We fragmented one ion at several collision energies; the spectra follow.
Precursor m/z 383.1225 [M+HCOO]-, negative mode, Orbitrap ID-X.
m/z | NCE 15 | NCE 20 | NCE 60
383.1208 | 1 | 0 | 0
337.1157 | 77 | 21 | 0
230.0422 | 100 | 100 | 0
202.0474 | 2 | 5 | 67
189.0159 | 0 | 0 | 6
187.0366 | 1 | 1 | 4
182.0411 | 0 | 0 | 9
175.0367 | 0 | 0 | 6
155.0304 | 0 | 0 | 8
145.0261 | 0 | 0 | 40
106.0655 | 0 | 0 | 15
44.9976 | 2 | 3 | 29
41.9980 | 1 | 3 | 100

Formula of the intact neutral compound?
C17H17F3N2O2
What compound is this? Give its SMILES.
Cc1ccc(NC(=O)NCC(O)c2ccc(C(F)(F)F)cc2)cc1
